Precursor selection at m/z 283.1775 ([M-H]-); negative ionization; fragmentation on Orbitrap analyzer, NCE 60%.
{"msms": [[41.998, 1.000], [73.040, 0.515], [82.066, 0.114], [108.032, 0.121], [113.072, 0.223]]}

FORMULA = C13H24N4O3
PRECURSOR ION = C13H23N4O3-
FRAGMENTS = 113.072 C5H9N2O-, 82.066 C5H8N-, 73.040 C2H5N2O-, 41.998 CNO-
DIAGNOSTIC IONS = 41.998 = cyanate
CLASS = Organic acids and derivatives > Carboxylic acids and derivatives > Amino acids, peptides, and analogues
NAME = Melanostatin
SMILES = CC(C)CC(NC(=O)C1CCCN1)C(=O)NCC(N)=O
REPORTED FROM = Streptomyces clavifer
